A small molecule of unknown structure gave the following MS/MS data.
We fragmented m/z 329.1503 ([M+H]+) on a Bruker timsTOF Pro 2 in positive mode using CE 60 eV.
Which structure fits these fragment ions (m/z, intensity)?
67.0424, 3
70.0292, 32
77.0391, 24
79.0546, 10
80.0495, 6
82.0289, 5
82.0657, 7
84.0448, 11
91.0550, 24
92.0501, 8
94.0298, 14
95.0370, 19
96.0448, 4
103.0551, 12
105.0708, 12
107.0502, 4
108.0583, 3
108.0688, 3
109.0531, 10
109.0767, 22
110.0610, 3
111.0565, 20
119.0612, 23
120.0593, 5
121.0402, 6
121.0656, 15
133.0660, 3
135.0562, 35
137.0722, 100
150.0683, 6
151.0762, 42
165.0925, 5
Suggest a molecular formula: C18H20N2O4. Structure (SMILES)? COc1cc(CCC(=O)N2CCOc3ccncc32)cc(OC)c1. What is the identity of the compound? 3-(3,5-dimethoxyphenyl)-1-{2H,3H,4H-pyrido[4,3-b][1,4]oxazin-4-yl}propan-1-one.
